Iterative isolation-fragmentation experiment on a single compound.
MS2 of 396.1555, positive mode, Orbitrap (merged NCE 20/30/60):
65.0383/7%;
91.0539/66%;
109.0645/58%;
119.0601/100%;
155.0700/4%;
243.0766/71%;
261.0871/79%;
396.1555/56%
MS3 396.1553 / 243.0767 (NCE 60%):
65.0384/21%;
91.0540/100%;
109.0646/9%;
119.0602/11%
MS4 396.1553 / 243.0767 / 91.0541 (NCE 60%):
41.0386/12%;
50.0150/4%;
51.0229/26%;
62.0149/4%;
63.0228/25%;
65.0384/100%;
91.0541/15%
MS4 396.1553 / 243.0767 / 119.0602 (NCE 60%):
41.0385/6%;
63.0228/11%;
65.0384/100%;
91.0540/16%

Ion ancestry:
C21H22N3O5+, minus C8H11NO2 gives C13H11N2O3+, minus C6H4N2O3 gives C7H7+
Note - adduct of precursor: [M+H]+. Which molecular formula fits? C21H21N3O5. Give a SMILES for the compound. c1(C)ccc(-n2nc(C(=O)Nc3cc(OC)cc(OC)c3)c(OC)cc2=O)cc1.
